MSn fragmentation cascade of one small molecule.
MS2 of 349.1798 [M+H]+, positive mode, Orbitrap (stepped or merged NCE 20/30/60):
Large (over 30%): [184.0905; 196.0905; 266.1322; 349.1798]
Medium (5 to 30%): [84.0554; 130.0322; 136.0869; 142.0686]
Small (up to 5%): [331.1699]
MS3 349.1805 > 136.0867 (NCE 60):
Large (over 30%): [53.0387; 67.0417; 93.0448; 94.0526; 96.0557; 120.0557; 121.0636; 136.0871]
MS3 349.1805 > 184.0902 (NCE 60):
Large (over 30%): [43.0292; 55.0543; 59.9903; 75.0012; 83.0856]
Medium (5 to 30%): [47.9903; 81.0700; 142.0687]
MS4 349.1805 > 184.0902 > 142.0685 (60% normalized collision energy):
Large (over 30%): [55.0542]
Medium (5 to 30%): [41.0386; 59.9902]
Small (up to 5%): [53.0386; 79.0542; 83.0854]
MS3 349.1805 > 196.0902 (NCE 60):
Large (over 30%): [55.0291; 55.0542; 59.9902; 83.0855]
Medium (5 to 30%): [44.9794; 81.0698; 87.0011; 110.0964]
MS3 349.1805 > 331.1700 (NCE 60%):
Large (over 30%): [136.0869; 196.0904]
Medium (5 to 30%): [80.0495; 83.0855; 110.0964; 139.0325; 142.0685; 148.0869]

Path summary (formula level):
C16H25N6OS+ -(C9H15N3OS)-> C7H10N3+
C16H25N6OS+ -(C8H11N3O)-> C8H14N3S+ -(CH2N2)-> C7H12NS+
C16H25N6OS+ -(C7H11N3O)-> C9H14N3S+
C16H25N6OS+ -(H2O)-> C16H23N6S+
FORMULA	C16H24N6OS
SMILES	Cn1ncnc1C1(O)CCN(c2nc(C3CCCCC3)ns2)CC1
